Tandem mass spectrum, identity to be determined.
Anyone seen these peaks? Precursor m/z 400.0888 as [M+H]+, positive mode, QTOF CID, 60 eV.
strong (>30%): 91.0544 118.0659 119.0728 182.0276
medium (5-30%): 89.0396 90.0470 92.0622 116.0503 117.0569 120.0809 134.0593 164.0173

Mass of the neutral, [M+H]+ basis: 400.0888 - 1.0073 = 399.0815 Da
Formula: C17H19ClFN3O3S, -1.1 ppm, RDBE 9 (one of 193 candidates at 10 ppm).
Top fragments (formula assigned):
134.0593 C8H8NO+, loss of C9H12ClFN2O2S
120.0809 C8H10N+, loss of C9H10ClFN2O3S
119.0728 C8H9N+, loss of C9H11ClFN2O3S
117.0569 C8H7N+, loss of C9H13ClFN2O3S
91.0544 C7H7+, loss of C10H13ClFN3O3S
Identification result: N-(4-chloro-2-fluorophenyl)-2-{[3-(dimethylsulfamoyl)-4-methylphenyl]amino}acetamide (C17H19ClFN3O3S) with SMILES Cc1ccc(NCC(=O)Nc2ccc(Cl)cc2F)cc1S(=O)(=O)N(C)C.
